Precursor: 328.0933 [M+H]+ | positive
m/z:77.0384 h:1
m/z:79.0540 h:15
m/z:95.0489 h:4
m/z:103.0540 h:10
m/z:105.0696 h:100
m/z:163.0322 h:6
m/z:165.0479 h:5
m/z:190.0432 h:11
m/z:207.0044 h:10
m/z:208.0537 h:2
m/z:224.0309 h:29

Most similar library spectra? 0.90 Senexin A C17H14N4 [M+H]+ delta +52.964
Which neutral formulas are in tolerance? C16H19ClFNOS (+0.1 ppm), C22H11F2N (+0.2 ppm), C8H15ClFN7O4 (+0.7 ppm), C17H17N3S2 (-1.1 ppm), C12H17F3NO4P (+4.0 ppm); 34 CHNOPSFCl formulas within 5 ppm
What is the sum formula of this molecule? C17H17N3S2
Any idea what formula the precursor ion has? C17H18N3S2+
Top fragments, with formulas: 224.0309 C9H10N3S2+, 105.0696 C8H9+, 79.0540 C6H7+
Please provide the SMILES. Nc1nc(SCCc2ccccc2)nc2sc3c(c12)CCC3
Which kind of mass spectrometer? Orbitrap ID-X
Which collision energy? 60% (normalized)
